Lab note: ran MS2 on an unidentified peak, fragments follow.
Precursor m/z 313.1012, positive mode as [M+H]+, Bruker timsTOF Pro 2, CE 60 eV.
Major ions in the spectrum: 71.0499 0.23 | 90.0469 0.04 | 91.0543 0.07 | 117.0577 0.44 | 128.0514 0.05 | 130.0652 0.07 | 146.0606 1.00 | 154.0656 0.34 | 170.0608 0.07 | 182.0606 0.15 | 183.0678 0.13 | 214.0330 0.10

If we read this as [M+H]+, the neutral should be 313.1012 - 1.0073 = 312.0939 Da.
Accurate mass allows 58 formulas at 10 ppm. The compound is C17H16N2O2S (+2.2 ppm, 11 rings plus double bonds).
Main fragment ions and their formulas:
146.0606 C9H8NO+, loss of C8H9NOS
130.0652 C9H8N+, loss of C8H9NO2S
128.0514 C6H10NS+, loss of C11H7NO2
117.0577 C8H7N+, loss of C9H10NO2S
71.0499 C4H7O+, loss of C13H10N2OS
Possible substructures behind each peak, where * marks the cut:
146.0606 *Oc1ccc2ncccc2c1
130.0652 *c1ccc2ncccc2c1
71.0499 *C1CCCO1
The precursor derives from 6-{[2-(oxolan-2-yl)-1,3-thiazol-4-yl]methoxy}quinoline (C17H16N2O2S), SMILES c1cnc2ccc(OCc3csc(C4CCCO4)n3)cc2c1.
Note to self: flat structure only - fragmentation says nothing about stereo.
